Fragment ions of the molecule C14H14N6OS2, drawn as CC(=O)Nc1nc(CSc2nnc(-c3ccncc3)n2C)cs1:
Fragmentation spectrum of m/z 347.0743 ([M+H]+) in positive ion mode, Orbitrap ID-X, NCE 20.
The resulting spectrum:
'113.016' '6' (C4H5N2S+)
'126.037' '2'
'155.027' '100' (C6H7N2OS+)
'347.075' '13'
